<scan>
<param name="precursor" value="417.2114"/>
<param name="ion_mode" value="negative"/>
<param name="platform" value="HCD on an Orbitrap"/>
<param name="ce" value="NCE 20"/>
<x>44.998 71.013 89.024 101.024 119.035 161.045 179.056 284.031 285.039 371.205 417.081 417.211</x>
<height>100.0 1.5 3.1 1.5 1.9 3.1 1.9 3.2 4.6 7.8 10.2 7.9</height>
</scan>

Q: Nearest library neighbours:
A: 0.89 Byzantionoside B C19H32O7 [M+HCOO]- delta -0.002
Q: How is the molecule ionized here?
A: [M+HCOO]-
Q: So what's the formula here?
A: C19H32O7
Q: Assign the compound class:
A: Lipids and lipid-like molecules > Fatty Acyls > Fatty acyl glycosides
Q: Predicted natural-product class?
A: Terpenoids; Apocarotenoids
Q: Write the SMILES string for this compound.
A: CC1=C(CCC(C)OC2OC(CO)C(O)C(O)C2O)C(C)(C)CCC1=O
Q: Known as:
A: Megastigm-5-en-4-one 9-glucoside
Q: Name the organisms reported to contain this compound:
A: Lamium album
